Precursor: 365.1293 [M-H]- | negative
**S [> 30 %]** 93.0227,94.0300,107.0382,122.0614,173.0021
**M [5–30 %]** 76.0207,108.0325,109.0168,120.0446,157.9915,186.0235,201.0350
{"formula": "C16H22N4O4S", "groups": "sulfonamide; pyridine; pyrazole", "smiles": "CCOc1ccc(S(=O)(=O)NC2CCCOC2c2cnn(C)c2)cn1", "instrument": "Bruker timsTOF Pro 2", "collision_energy": "60 eV", "ccs": "186.9"}
